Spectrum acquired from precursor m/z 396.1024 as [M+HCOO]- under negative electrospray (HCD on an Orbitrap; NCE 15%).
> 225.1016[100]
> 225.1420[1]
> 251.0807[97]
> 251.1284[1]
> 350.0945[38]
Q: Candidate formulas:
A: C19H17N3O2S (+0.1 ppm), C11H18F5N3O2S (+0.6 ppm), C11H13N9O5 (+0.7 ppm), C10H23ClFN3O5S (+3.1 ppm), C17H22NO3PS (-4.6 ppm); 46 CHNOPSFCl formulas within 5 ppm
Q: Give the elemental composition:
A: C19H17N3O2S
Q: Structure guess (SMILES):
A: Cc1ccccc1C(=O)Nc1ccccc1NC(=O)Nc1cccs1
